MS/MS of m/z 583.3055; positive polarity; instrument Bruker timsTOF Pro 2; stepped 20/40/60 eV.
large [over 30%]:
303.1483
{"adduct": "[2M+Na]+", "formula": "C15H21FN2O2"}
